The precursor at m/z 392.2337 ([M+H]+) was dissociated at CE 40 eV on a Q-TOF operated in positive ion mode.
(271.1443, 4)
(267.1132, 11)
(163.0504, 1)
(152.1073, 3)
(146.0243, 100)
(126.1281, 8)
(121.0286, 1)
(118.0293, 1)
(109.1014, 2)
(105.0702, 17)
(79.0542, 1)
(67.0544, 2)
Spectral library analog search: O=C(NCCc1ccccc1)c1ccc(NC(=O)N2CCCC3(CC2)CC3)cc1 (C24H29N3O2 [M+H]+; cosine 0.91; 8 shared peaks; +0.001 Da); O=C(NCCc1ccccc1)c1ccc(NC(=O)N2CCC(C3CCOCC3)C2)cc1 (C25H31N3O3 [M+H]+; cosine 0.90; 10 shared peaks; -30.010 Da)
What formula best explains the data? C24H29N3O2
Fragment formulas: 271.1443 C16H19N2O2+, 267.1132 C16H15N2O2+, 146.0243 C8H4NO2+, 126.1281 C8H16N+, 105.0702 C8H9+
Which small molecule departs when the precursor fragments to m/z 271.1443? C8H11N
Output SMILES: O=C(NCCc1ccccc1)c1ccc(NC(=O)N2CCC(C3CCC3)C2)cc1
